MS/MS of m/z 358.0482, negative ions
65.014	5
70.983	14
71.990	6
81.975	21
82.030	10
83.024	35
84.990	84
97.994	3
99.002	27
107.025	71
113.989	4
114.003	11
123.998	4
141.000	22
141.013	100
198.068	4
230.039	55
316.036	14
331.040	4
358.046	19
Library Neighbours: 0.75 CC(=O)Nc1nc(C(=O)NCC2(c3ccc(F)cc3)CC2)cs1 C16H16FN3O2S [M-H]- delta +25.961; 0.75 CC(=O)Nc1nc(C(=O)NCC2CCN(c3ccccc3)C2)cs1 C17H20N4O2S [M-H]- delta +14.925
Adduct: [M-H]-
Formula: C14H12F3N3O3S
Smiles: CC(=O)Nc1nc(C(=O)NCc2ccccc2OC(F)(F)F)cs1
Instrument: Bruker timsTOF Pro 2
Collision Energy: 40 eV
Ccs: 182.8
